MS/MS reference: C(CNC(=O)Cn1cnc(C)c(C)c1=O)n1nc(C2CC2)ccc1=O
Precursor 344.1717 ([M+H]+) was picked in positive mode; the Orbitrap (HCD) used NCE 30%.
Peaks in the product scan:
137.071 (int. 0.04) (C7H9N2O+)
155.081 (int. 0.08)
163.087 (int. 0.07) (C9H11N2O+)
165.066 (int. 1.00) (C8H9N2O2+)
180.113 (int. 0.05) (C9H14N3O+)
